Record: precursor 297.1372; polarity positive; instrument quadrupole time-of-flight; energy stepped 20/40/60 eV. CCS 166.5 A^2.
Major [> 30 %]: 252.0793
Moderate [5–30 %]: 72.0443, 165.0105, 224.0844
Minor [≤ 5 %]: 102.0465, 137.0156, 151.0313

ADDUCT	[M+H]+
NEUTRAL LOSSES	C2H7N (dimethylamine or ethylamine) to 252.0793
FORMULA	C15H21ClN2O2
SMILES	CN(C)C(=O)CC(CC(=O)N(C)C)c1ccc(Cl)cc1
